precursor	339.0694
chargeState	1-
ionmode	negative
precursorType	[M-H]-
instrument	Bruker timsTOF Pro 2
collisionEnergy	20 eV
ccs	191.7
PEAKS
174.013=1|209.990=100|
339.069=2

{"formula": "C14H17ClN4O2S", "groups": "alcohol; urea; thiophene; pyrimidine; aryl chloride", "smiles": "CC(NC(=O)Nc1cnc(-c2ccc(Cl)s2)nc1)C(C)(C)O"}
